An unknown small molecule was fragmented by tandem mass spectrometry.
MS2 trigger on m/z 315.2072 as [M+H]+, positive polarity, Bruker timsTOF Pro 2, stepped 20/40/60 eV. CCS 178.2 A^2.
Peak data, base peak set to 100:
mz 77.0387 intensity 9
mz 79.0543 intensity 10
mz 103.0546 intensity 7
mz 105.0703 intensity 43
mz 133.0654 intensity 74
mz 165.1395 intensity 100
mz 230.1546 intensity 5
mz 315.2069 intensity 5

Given [M+H]+, one obtains M = 315.2072 - 1.0073 = 314.1999 Da.
Of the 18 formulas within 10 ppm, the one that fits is C19H26N2O2 (+1.6 ppm, RDBE 8).
Fragment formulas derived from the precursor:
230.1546 C15H20NO+, loss of C4H7NO
165.1395 C10H17N2+, loss of C9H10O2
133.0654 C9H9O+, loss of C10H18N2O
105.0703 C8H9+, loss of C11H18N2O2
103.0546 C8H7+, loss of C11H20N2O2
79.0543 C6H7+, loss of C13H20N2O2
77.0387 C6H5+, loss of C13H22N2O2; phenyl
Everything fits 1-{[1-(3,4-dimethylbenzoyl)piperidin-2-yl]methyl}pyrrolidin-2-one, C19H26N2O2, SMILES Cc1ccc(C(=O)N2CCCCC2CN2CCCC2=O)cc1C.
